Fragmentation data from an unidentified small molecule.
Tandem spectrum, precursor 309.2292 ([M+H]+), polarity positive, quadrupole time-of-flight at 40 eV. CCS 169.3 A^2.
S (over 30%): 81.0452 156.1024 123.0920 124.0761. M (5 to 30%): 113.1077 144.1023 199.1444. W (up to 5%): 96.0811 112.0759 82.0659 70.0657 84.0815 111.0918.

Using [M+H]+, the arithmetic 309.2292 - 1.0073 gives 308.2219 Da for M.
The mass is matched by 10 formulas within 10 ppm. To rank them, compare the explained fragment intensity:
C16H28N4O2 +2.3 ppm, 100%
C9H28N10S 0.0 ppm, 44%
C9H25FN10O +7.3 ppm, 36%
C11H26F2N8 -9.5 ppm, 18%
C16H28N4O2 accounts for m/z 144.1023 as C7H14NO2+, something the runner-up C9H28N10S cannot do.
Consensus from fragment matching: C16H28N4O2 (+2.3 ppm error, RDBE 5).
Taking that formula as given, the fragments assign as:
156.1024 C8H14NO2+, loss of C8H15N3
124.0761 C7H10NO+, loss of C9H19N3O
123.0920 C7H11N2+, loss of C9H18N2O2
113.1077 C6H13N2+, loss of C10H16N2O2
81.0452 C4H5N2+, loss of C12H24N2O2
Interpreted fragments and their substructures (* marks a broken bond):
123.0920 *Cc1nccn1C(C)C
113.1077 *CN1CCCN(*)CC1
81.0452 *Cc1nccn1*
Candidate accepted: COCCC(=O)N1CCCN(Cc2nccn2C(C)C)CC1, C16H28N4O2.
